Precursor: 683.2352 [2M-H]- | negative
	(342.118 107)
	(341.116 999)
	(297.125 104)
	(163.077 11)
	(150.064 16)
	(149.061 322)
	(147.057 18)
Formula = C18H18N2O5
Fragments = 341.116 C18H17N2O5-; 297.125 C17H17N2O3-; 149.061 C9H9O2-
Smiles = C(NC(=O)c1cccc(C(=O)O)n1)C(C)(C)c1ccc2c(c1)OCO2
Instrument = Bruker timsTOF Pro 2
Collision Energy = stepped 20/40/60 eV
Ccs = 248.7
